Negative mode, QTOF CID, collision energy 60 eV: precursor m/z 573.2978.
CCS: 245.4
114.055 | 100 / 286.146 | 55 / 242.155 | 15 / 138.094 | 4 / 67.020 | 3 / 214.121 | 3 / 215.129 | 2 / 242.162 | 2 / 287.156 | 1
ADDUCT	[2M-H]-
FORMULA	C17H21NO3
PRECURSOR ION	C34H41N2O6-
SMILES	O=C(CC1CC(c2ccccc2)C1)NC1CC(C(=O)O)C1
